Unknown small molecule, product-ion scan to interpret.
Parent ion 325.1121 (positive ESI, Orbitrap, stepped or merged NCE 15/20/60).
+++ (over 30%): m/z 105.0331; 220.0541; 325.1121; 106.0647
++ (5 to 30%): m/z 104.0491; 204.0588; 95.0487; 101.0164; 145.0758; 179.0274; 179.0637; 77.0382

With [M+H]+ as the ion type, we get M = 325.1121 - 1.0073 = 324.1048.
Candidate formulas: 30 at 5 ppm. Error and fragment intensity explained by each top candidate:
C17H16N4OS +1.1 ppm, 100%
C14H17FN4O2S -2.5 ppm, 100%
C15H18FN2O3P +2.8 ppm, 100%
Tied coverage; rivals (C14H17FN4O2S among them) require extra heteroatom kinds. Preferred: C17H16N4OS, +1.1 ppm, RDBE 12.
Key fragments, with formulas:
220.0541 C10H10N3OS+, loss of C7H7N
204.0588 C10H10N3S+, loss of C7H7NO
179.0274 C8H7N2OS+, loss of C9H10N2
145.0758 C9H9N2+, loss of C8H8N2OS
106.0647 C7H8N+, loss of C10H9N3OS
105.0331 C7H5O+, loss of C10H12N4S; benzoyl
104.0491 C7H6N+, loss of C10H11N3OS
101.0164 C3H5N2S+, loss of C14H12N2O
77.0382 C6H5+, loss of C11H12N4OS; phenyl
Observed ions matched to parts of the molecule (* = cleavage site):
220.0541 *CC(=N*)NC(=S)NC(=O)c1ccccc1
204.0588 *C(=S)NC1=NN(c2ccccc2)CC1
179.0274 *NC(=S)NC(=O)c1ccccc1
145.0758 *C1=NN(c2ccccc2)CC1
What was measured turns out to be O=C(NC(=S)NC1=NN(c2ccccc2)CC1)c1ccccc1, i.e. C17H16N4OS.
